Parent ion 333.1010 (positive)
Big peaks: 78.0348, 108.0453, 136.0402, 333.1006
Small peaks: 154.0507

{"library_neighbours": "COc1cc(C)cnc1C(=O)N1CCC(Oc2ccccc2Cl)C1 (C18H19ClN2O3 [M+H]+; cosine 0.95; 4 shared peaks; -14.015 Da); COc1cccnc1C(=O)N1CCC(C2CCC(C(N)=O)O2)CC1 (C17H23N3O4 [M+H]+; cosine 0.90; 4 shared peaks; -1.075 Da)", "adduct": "[M+H]+", "candidate_formulas": "C13H10F2N8O (-2.5 ppm), C17H17ClN2O3 (+2.9 ppm), C11H12N10OS (+6.3 ppm); 81 CHNOPSFCl formulas within 10 ppm", "formula": "C17H17ClN2O3", "smiles": "COc1cccnc1C(=O)N1CCC(Oc2ccc(Cl)cc2)C1", "name": "2-[3-(4-chlorophenoxy)pyrrolidine-1-carbonyl]-3-methoxypyridine", "instrument": "Bruker timsTOF Pro 2", "collision_energy": "stepped 20/40/60 eV", "ccs": "177.3"}
